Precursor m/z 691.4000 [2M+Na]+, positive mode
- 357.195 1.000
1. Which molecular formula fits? C19H27FN2O2
2. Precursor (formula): C38H54F2N4NaO4+
3. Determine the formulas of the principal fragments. 357.195 C19H27FN2NaO2+
4. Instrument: Bruker timsTOF Pro 2
5. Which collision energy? 20/40/60 eV combined
6. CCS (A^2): 260.6
